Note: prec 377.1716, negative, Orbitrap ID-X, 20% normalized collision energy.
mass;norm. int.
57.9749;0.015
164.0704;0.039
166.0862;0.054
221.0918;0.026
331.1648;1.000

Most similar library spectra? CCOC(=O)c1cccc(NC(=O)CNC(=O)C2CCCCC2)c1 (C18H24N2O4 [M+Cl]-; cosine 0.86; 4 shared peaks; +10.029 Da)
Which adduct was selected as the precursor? [M+HCOO]-
Formulas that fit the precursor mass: C18H24N2O4 (-0.6 ppm), C9H26FN6O4P (-1.0 ppm), C11H21FN8O3 (+4.0 ppm), C8H26Cl2N10 (+4.5 ppm), C9H23F3N8S (+4.7 ppm); 20 CHNOPSFCl formulas within 5 ppm
Identify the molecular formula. C18H24N2O4
Formula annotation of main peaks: 331.1648 C18H23N2O4-
Detected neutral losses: CH2O2 (formic acid from the adduct) to 331.1648
Give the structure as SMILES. COC(=O)c1ccc(NC(=O)CNC(=O)C2CCCCC2)c(C)c1
